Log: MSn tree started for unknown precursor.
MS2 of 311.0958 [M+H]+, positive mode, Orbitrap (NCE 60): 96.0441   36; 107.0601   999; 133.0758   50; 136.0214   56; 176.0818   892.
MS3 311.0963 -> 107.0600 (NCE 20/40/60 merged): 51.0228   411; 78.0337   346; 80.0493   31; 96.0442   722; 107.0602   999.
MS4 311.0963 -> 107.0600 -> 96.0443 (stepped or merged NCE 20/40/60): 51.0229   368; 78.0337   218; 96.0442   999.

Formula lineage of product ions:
C16H15N4OS+ -(C10H8N2OS)-> C6H7N2+
Question: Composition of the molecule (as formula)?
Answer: C16H14N4OS
Question: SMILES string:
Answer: O=C(NC1CN(c2ccccn2)C1)c1nc2ccccc2s1
